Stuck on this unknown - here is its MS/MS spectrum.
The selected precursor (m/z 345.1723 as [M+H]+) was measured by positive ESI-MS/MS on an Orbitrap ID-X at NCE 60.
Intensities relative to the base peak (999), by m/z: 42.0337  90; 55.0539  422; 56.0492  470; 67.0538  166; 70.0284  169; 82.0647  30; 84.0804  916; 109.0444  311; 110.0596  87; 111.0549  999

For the [M+H]+ case the neutral comes to 345.1723 - 1.0073 = 344.1650 Da.
26 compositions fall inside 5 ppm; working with C18H21FN4O2 (+0.5 ppm; RDBE 10).
Which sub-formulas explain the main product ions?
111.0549 C5H7N2O+, loss of C13H15FN2O
109.0444 C7H6F+, loss of C11H16N4O2; fluorobenzyl
84.0804 C5H10N+, loss of C13H12FN3O2; tetrahydropyridinium (piperidine type)
56.0492 C3H6N+, loss of C15H16FN3O2
55.0539 C4H7+, loss of C14H15FN4O2
Our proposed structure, C1CN(C(=O)NCc2ccc(F)cc2)CCC1Oc1ccnc(C)n1, matches the formula C18H21FN4O2.
